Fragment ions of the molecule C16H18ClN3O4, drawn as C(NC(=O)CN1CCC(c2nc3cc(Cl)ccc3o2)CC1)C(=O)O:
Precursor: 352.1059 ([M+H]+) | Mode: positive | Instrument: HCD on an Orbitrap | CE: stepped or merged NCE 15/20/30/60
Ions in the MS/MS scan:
- 94.065 | 32 C6H8N+;
- 96.081 | 999 C6H10N+;
- 171.068 | 30;
- 194.037 | 31 C10H9ClNO+;
- 206.037 | 991 C11H9ClNO+;
- 249.079 | 696 C13H14ClN2O+;
- 352.105 | 965 C16H19ClN3O4+
